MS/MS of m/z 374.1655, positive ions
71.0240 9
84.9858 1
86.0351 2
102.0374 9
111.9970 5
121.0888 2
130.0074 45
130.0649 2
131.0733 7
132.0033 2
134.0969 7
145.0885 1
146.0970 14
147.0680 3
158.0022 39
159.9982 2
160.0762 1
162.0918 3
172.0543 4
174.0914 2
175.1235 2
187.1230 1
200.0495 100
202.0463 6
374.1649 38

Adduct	[M+H]+
Candidate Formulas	C12H29Cl2N7S (0.0 ppm), C18H23N5O2S (+2.6 ppm), C22H25ClFNO (-7.1 ppm), C16H33Cl2NO2S (-7.2 ppm); 74 CHNOPSFCl formulas within 10 ppm
Formula	C18H23N5O2S
Fragments	158.0022 C4H4N3O2S+; 146.0970 C10H12N+; 130.0074 C3H4N3OS+
Smiles	CCCn1c(O)nnc1SCC(=O)N(CCC#N)c1cc(C)cc(C)c1
Instrument	Bruker timsTOF Pro 2
Collision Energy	20/40/60 eV combined
Ccs	189.2
